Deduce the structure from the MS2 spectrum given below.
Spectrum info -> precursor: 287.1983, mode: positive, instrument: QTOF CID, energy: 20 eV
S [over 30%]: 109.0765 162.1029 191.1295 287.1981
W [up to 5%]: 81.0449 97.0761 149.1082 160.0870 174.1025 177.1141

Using [M+H]+, the arithmetic 287.1983 - 1.0073 gives 286.1910 Da for M.
Candidates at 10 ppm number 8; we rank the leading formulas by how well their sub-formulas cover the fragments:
C15H22N6 +1.5 ppm, 100%
C12H23FN6O -2.5 ppm, 18%
C14H27ClN4 -4.9 ppm, 17%
C14H26N2O4 +6.2 ppm, 17%
The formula C15H22N6 best accounts for the observed fragments, at +1.5 ppm and RDBE 8.
Peak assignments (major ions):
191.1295 C10H15N4+, loss of C5H8N2
162.1029 C9H12N3+, loss of C6H11N3
109.0765 C6H9N2+, loss of C9H14N4
Proposed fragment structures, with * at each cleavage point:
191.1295 *CNCC1CCCN1c1cccnn1
162.1029 *CC1CCCN1c1cccnn1
109.0765 *Cc1nccn1CC
The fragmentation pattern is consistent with CCn1ccnc1CNCC1CCCN1c1cccnn1, formula C15H22N6.
